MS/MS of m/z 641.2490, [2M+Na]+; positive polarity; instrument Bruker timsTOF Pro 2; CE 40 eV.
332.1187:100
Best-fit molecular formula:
C15H17F2N3O2
Assign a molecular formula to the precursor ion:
C30H34F4N6NaO4+
